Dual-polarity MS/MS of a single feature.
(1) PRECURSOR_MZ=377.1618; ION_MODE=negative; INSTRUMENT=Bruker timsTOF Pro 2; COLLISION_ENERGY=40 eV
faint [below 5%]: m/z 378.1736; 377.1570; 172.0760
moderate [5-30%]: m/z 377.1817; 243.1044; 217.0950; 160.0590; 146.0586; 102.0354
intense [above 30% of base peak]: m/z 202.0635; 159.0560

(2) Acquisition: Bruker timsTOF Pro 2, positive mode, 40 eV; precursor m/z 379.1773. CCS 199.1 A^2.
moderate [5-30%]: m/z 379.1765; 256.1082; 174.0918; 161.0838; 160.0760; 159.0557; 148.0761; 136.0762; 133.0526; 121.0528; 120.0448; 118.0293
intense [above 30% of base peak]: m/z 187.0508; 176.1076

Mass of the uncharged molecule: 378.1691 from 377.1618 as [M-H]-; 378.1700 from 379.1773 as [M+H]+.
- So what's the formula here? C21H22N4O3
- Which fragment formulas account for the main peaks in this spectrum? from the [M-H]- precursor, 202.0635 C10H8N3O2-, 172.0760 C11H10NO-, 159.0560 C9H7N2O-, 102.0354 C7H4N-
- Structure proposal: COc1ccccc1N1CCC(NC(=O)c2cccc(-c3nnc(C)o3)c2)C1
